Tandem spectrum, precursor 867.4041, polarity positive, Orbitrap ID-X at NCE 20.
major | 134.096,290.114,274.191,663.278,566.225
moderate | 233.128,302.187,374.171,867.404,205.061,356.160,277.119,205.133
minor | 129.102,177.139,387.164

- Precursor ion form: [M+H]+
- Which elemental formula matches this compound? C45H54N8O10
- Fragment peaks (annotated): 134.096 C9H12N+
- Name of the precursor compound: Pristinamycin IA
- What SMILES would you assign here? CCC1NC(=O)C(NC(=O)c2ncccc2O)C(C)OC(=O)C(c2ccccc2)NC(=O)C2CC(=O)CCN2C(=O)C(Cc2ccc(N(C)C)cc2)N(C)C(=O)C2CCCN2C1=O
